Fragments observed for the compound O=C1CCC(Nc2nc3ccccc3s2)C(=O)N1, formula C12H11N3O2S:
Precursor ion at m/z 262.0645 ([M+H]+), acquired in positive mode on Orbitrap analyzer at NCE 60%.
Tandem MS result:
80.0494 134
84.0443 100 C4H6NO+
124.0215 248
149.0293 192
150.0246 102 C7H6N2S+
151.0323 433 C7H7N2S+
162.0372 272 C9H8NS+
189.0480 999 C10H9N2S+
